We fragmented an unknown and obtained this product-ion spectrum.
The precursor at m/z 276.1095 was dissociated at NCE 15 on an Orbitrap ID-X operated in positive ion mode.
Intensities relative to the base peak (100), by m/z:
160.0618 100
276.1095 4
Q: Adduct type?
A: [M+H]+
Q: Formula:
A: C12H13N5O3
Q: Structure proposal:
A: OCC1OC(n2cnc3c2ncn2ccnc32)CC1O
Q: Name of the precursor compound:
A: Ethenodeoxyadenosine
